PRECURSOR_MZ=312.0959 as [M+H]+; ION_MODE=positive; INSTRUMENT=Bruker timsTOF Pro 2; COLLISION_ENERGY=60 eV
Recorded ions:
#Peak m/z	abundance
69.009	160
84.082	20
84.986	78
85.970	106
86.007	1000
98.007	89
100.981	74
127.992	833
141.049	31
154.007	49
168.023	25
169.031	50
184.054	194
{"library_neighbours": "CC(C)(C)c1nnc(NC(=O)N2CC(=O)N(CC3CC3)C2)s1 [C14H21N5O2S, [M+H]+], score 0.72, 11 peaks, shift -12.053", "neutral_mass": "311.0875", "candidate_formulas": "C12H17N5OS2 (+3.8 ppm), C8H15ClFN7O3 (-7.3 ppm), C7H17F4N5S2 (+7.9 ppm); 51 CHNOPSFCl formulas within 10 ppm", "formula": "C12H17N5OS2", "fragments": "184.054 C7H10N3OS+; 127.992 C3H2N3OS+; 98.007 C4H4NS+; 86.007 C3H4NS+; 69.009 C2HN2O+", "smiles": "CN(Cc1nccs1)C(=O)Nc1nnc(C(C)(C)C)s1"}
